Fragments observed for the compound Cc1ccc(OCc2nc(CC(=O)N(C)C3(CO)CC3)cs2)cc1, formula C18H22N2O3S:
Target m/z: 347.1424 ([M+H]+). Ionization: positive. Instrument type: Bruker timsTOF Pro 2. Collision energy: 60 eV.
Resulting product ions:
84.081 74 C5H10N+
91.055 64 C7H7+
93.071 15 C7H9+
110.007 84 C5H4NS+
111.015 100 C5H5NS+
112.076 11 C6H10NO+
121.066 23 C8H9O+
184.077 14
CCS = 187.2
